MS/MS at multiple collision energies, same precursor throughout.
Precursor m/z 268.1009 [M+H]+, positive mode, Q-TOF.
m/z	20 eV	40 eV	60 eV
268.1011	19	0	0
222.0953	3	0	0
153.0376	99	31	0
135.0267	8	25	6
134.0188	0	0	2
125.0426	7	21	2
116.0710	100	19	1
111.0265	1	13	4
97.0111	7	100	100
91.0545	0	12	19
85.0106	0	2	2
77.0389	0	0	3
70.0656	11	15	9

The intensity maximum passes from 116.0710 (C5H10NO2+) at low energy to 97.0111 (C5H5S+) at high energy.
1. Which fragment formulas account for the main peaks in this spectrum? 153.0376 C8H9OS+; 135.0267 C8H7S+; 125.0426 C7H9S+; 116.0710 C5H10NO2+; 111.0265 C6H7S+; 97.0111 C5H5S+; 70.0656 C4H8N+
2. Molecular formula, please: C13H17NO3S
3. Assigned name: (2R)-1-[4-(thiophen-2-yl)butanoyl]pyrrolidine-2-carboxylic acid
4. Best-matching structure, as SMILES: O=C(O)C1CCCN1C(=O)CCCc1cccs1
